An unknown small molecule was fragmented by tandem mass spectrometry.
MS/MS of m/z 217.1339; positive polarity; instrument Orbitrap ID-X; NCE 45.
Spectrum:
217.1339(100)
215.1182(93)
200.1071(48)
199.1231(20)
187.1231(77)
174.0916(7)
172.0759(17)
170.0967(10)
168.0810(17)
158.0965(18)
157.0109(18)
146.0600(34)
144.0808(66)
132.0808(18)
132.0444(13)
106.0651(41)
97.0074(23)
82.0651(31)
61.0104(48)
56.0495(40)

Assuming [M+H]+, what neutral mass results? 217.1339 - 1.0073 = 216.1266 Da.
My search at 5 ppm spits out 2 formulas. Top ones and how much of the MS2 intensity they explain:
C13H16N2O +1.7 ppm, 83%
C10H17FN2O2 -3.6 ppm, 11%
The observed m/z 158.0965 matches C11H12N+, which is contained in C13H16N2O and absent from C10H17FN2O2.
Preferred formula C13H16N2O -- +1.7 ppm, RDBE 7, strongest fragment support.
Which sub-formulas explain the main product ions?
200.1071 C13H14NO+, loss of ammonia (H3N)
187.1231 C12H15N2+, loss of formaldehyde (CH2O)
144.0808 C10H10N+, loss of C3H7NO
106.0651 C7H8N+, loss of C6H9NO
56.0495 C3H6N+, loss of C10H11NO
Give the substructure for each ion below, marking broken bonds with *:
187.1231 *Nc1ccccc1CC1(*)CCNCC1
106.0651 *Cc1ccccc1N*
Identified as O=C1Nc2ccccc2CC12CCNCC2 (molecular formula C13H16N2O).
